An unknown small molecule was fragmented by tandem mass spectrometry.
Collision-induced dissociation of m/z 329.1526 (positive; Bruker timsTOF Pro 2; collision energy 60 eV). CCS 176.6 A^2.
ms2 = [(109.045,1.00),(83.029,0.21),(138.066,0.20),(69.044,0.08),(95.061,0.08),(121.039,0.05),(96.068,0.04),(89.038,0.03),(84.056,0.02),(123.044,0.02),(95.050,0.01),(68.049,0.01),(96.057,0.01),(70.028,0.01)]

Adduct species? [M+H]+. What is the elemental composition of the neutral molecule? C16H17FN6O. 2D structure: Cc1n[nH]c(C)c1NC(=O)Nc1ccnn1Cc1ccc(F)cc1.
